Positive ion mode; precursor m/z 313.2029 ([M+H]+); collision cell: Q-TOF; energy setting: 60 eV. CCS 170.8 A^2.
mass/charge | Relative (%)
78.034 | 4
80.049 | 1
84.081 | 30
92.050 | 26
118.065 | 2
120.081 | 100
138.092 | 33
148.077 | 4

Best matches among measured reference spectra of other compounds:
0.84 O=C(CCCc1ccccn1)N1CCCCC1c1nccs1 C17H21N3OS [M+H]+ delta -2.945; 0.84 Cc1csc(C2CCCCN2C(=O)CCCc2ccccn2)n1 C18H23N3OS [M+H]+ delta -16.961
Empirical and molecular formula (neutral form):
C18H24N4O
Ion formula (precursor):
C18H25N4O+
Annotate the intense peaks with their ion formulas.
148.077 C9H10NO+, 138.092 C8H12NO+, 120.081 C8H10N+, 92.050 C6H6N+, 84.081 C5H10N+, 78.034 C5H4N+
What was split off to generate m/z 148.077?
C9H15N3
Key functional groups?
amide; pyridine; pyrrolidine; pyrazole
Proposed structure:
C1CCN(C(=O)CCCc2ccccn2)C1Cn1cc(C)cn1
